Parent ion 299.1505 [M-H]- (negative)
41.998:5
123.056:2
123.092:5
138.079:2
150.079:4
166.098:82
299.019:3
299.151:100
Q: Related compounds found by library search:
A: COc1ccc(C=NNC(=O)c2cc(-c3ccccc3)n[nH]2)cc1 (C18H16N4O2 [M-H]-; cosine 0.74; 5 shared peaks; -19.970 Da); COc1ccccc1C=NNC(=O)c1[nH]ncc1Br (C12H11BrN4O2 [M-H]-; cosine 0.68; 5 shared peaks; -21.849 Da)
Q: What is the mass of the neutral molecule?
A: 300.1586
Q: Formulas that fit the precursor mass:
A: C11H21ClN8 (0.0 ppm), C8H24N6O4S (-0.7 ppm), C15H24O6 (+1.6 ppm), C16H20N4O2 (-2.8 ppm); 13 CHNOPSFCl formulas within 5 ppm
Q: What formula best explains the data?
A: C16H20N4O2
Q: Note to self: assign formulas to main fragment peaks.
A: 166.098 C8H12N3O-, 123.092 C7H11N2-, 41.998 CNO-
Q: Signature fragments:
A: 41.998 = cyanate
Q: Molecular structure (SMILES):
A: COc1ccc(C=NNC(=O)c2cc(C(C)(C)C)[nH]n2)cc1
Q: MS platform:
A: Orbitrap ID-X
Q: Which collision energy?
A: NCE 20
